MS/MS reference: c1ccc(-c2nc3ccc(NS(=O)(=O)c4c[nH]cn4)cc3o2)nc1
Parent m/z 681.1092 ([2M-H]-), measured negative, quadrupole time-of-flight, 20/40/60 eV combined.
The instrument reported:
67.0317:2 = C3H3N2-
82.0195:3
129.9845:6
209.0606:3
276.0899:11
340.0510:100 = C15H10N5O3S-
